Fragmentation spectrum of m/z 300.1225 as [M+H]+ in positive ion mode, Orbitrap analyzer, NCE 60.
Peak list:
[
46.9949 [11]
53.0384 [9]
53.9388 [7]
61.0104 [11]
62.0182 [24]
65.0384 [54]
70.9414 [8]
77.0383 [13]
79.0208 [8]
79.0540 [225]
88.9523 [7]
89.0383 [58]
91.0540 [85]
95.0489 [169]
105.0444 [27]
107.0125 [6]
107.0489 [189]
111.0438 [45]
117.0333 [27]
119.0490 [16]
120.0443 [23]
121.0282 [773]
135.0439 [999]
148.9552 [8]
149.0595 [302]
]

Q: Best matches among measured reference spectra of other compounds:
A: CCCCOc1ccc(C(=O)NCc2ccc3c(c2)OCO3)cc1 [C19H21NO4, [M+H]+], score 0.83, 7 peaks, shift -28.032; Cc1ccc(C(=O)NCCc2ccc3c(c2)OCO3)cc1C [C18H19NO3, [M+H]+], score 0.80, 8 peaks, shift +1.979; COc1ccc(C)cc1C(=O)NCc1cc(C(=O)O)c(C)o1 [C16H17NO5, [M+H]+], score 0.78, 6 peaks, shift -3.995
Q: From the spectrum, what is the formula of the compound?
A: C17H17NO4
Q: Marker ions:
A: 91.0540 = benzyl/tropylium
Q: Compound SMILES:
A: CCOc1ccc(C(=O)NCc2cccc(C(=O)O)c2)cc1
